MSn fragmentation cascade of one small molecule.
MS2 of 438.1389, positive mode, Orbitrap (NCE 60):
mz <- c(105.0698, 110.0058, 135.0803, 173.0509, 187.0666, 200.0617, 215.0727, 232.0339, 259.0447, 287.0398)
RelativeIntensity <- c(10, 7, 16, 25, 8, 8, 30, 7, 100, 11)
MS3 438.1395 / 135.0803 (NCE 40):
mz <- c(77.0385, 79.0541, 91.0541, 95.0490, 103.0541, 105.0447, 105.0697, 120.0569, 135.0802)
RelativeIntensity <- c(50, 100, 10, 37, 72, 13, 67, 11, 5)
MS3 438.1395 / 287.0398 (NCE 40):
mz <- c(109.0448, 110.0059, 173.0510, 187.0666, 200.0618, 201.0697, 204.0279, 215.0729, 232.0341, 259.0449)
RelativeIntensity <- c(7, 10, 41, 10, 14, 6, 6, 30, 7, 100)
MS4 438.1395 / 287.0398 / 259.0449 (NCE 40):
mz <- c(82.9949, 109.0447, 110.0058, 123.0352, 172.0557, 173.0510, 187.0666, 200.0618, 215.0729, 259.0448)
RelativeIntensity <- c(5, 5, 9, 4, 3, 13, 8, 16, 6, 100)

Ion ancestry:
C22H21FN5O2S+, minus C13H10FN5OS gives C9H11O+
C22H21FN5O2S+, minus C9H13NO gives C13H8FN4OS+, minus CO gives C12H8FN4S+
Question: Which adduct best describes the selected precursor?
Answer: [M+H]+
Question: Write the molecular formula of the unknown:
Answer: C22H20FN5O2S
Question: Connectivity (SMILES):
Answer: c1(OC)ccccc1CCNC(=O)CSc1nnc2ccc(-c3ccc(F)cc3)nn12
